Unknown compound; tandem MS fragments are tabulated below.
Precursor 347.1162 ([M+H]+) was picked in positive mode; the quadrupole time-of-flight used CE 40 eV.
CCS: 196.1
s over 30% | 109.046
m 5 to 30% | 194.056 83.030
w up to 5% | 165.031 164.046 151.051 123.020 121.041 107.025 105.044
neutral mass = 346.1077
precursor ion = C16H16FN4O4+
fragments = 194.056 C8H8N3O3+, 109.046 C7H6F+
diagnostic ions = 109.046 = fluorobenzyl
formula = C16H15FN4O4
rdbe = 11
groups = amide, alcohol, nitrile, benzene ring, pyrimidine, aryl fluoride
smiles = C(C(=O)NCc1ccc(F)cc1)n1c(=O)c(C#N)cn(CCO)c1=O
